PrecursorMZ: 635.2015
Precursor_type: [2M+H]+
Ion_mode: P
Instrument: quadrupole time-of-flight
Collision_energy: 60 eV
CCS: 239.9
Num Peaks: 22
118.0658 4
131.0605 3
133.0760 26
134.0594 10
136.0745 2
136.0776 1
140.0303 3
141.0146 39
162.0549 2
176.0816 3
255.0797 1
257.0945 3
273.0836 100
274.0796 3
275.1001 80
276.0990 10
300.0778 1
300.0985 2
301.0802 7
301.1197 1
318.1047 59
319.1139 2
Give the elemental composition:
C16H13F2N3O2
Determine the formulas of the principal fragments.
318.1047 C16H14F2N3O2+; 273.0836 C15H11F2N2O+; 141.0146 C7H3F2O+
Unsaturation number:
11
Please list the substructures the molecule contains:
amide, urea, benzene ring, aryl fluoride
Connectivity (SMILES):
c1cc(F)c(C(=O)Nc2ccc3c(c2)CCN3C(N)=O)c(F)c1
